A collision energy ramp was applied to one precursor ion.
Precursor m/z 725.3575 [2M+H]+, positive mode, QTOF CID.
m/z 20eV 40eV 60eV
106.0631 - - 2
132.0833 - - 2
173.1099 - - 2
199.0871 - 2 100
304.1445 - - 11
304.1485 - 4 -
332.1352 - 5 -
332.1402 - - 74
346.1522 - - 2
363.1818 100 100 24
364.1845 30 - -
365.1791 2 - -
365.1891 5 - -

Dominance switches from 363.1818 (C21H23N4O2+) to 199.0871 (C12H11N2O+) across the collision energy range.
1. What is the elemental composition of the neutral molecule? C21H22N4O2
2. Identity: 5-ethyl-N-{4-[(methylcarbamoyl)methyl]phenyl}-1-phenyl-1H-pyrazole-4-carboxamide
3. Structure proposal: CCc1c(C(=O)Nc2ccc(CC(=O)NC)cc2)cnn1-c1ccccc1
